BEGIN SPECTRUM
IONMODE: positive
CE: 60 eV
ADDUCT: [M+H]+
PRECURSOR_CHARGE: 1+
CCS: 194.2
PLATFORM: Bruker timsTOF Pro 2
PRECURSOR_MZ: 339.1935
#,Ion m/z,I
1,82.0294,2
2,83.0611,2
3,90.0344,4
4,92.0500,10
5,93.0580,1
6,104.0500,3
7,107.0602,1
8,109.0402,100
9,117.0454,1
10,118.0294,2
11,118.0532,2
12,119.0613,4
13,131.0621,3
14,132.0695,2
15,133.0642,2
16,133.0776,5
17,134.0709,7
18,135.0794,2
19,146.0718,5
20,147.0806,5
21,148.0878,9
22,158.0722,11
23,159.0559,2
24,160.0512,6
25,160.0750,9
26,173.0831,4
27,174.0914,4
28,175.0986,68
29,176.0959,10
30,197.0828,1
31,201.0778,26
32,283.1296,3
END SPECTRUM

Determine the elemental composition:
C18H22N6O
Detected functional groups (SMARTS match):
amide; benzene ring; pyrazole
2D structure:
n1(C)cnnc1-c1cccc(NC(=O)c2cnn(C(C)(C)C)c2C)c1
